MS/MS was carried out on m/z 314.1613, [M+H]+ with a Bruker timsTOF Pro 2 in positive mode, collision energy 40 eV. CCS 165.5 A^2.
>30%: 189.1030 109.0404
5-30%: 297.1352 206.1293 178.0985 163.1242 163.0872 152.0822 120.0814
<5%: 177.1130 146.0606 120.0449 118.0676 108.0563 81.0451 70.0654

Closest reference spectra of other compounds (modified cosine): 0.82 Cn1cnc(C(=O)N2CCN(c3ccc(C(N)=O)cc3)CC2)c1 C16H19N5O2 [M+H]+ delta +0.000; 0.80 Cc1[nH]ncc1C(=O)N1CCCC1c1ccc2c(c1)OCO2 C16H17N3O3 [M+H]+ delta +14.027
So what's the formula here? C16H19N5O2
Major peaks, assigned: 297.1352 C16H17N4O2+, 206.1293 C11H16N3O+, 189.1030 C11H13N2O+, 178.0985 C9H12N3O+, 163.1242 C10H15N2+, 163.0872 C9H11N2O+, 120.0814 C8H10N+, 109.0404 C5H5N2O+
functional_groups: amide, aniline nitrogen, benzene ring, piperazine, imidazole
Annotated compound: 4-[4-(2-methyl-1H-imidazole-4-carbonyl)piperazin-1-yl]benzamide
2D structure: Cc1nc(C(=O)N2CCN(c3ccc(C(N)=O)cc3)CC2)c[nH]1
